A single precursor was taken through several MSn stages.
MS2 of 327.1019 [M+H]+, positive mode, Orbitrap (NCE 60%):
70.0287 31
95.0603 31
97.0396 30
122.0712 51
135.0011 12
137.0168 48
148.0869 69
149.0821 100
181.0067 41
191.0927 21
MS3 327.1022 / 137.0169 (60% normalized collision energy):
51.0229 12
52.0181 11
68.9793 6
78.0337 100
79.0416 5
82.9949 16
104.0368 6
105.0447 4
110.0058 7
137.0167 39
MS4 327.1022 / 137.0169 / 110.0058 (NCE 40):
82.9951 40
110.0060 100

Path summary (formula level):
C15H15N6OS+, minus C9H10N4O gives C6H5N2S+, minus CHN gives C5H4NS+
{"formula": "C15H14N6OS", "smiles": "O=C(c1nc2cnccc2s1)N1CCN(c2cnccn2)CC1"}
